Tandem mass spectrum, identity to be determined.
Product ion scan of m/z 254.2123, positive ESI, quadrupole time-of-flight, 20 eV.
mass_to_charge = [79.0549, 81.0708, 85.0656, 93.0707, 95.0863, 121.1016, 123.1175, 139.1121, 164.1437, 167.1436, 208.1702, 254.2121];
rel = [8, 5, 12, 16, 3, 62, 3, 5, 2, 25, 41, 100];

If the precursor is [M+H]+, then M = 254.2123 - 1.0073 = 253.2050 Da.
10 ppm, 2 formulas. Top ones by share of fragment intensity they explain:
C15H27NO2 +3.3 ppm, 76%
C8H24FN7O +9.4 ppm, 58%
For C15H27NO2, m/z 167.1436 corresponds to C11H19O+; C8H24FN7O offers no such fragment.
Most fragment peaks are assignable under C15H27NO2, so it is kept (+3.3 ppm, RDBE 3).
Working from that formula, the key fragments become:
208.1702 C13H22NO+, loss of ethanol (C2H6O)
167.1436 C11H19O+, loss of C4H9NO
121.1016 C9H13+, loss of C6H15NO2
93.0707 C7H9+, loss of C8H19NO2
85.0656 C5H9O+, loss of C10H19NO
Identified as N-{3-ethoxyspiro[3.5]nonan-1-yl}oxolan-3-amine (C15H27NO2); SMILES: CCOC1CC(NC2CCOC2)C12CCCCC2
